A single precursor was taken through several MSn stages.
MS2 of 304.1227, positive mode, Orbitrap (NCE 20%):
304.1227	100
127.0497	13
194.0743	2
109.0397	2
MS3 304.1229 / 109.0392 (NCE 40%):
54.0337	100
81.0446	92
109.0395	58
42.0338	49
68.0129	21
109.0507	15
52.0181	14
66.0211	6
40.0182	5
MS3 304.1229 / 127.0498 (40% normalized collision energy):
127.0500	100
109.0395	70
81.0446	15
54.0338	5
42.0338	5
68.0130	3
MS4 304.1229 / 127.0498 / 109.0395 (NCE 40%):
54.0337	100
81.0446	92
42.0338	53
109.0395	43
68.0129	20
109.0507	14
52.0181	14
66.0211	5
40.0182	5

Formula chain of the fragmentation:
C14H18N5OS+, minus C9H13N3S gives C5H5N2O+
ADDUCT: [M+H]+
FORMULA: C14H17N5OS
SMILES: Cn1cnc(C(=O)N2CC3CN(c4nccs4)CC3C2)c1
